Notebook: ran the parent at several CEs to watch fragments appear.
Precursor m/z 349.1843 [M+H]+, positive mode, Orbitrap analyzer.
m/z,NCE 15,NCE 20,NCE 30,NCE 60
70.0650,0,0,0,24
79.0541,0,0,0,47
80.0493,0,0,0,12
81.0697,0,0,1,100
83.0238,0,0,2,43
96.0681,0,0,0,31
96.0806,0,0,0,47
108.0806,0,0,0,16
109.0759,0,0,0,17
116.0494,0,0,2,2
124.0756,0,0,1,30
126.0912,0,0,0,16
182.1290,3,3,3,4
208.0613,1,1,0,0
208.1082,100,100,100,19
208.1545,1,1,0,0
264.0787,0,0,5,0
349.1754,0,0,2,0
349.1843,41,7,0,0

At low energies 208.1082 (C10H14N3O2+) dominates the spectrum; 81.0697 (C6H9+) does so at high energies.
Fragments: 208.1082 C10H14N3O2+; 126.0912 C7H12NO+; 124.0756 C7H10NO+; 109.0759 C6H9N2+; 108.0806 C7H10N+; 96.0806 C6H10N+; 96.0681 C5H8N2+; 83.0238 C3H3N2O+
Formula: C15H23F3N4O2
Smiles: Cc1noc(CC2CCCN(C(=O)NC(C(C)C)C(F)(F)F)C2)n1
Name: 3-[(3-methyl-1,2,4-oxadiazol-5-yl)methyl]-N-[(2S)-1,1,1-trifluoro-3-methylbutan-2-yl]piperidine-1-carboxamide
